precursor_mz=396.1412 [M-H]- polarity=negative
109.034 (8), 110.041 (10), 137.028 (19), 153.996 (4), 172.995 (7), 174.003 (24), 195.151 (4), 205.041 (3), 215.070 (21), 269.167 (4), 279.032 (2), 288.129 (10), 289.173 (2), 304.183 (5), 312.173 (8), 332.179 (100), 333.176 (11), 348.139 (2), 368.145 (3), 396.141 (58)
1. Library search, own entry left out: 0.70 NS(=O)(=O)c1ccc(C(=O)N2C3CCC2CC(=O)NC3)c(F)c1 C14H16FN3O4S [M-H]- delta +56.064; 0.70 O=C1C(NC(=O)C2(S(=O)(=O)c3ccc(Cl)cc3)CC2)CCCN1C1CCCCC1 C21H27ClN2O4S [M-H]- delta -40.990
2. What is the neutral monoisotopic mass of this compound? 397.1472
3. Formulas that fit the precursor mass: C18H24FN3O4S (+3.3 ppm), C15H28ClF4NO2S (+4.9 ppm), C16H30Cl2N3O2P (+8.1 ppm), C16H23F4N3O2S (+9.5 ppm); 116 CHNOPSFCl formulas within 10 ppm
4. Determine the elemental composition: C18H24FN3O4S
5. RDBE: 8
6. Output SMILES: NS(=O)(=O)c1ccc(C(=O)N2CCNC(=O)C2CC2CCCCC2)c(F)c1
7. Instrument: Bruker timsTOF Pro 2
8. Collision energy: 40 eV
9. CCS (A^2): 201.0
